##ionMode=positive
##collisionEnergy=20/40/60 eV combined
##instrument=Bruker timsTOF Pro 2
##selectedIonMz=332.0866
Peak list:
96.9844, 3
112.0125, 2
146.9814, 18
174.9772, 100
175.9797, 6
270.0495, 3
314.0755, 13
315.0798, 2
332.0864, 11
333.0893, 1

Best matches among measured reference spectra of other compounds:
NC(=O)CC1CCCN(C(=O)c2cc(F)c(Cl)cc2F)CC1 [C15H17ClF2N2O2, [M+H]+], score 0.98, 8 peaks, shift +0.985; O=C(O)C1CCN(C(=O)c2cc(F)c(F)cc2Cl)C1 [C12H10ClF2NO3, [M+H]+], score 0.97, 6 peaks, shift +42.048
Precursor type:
[M+H]+
exact_mass_neutral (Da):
331.0787
Which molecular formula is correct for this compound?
C15H16ClF2NO3
What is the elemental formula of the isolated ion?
C15H17ClF2NO3+
What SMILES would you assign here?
O=C(O)CC1CCCN(C(=O)c2cc(F)c(F)cc2Cl)CC1
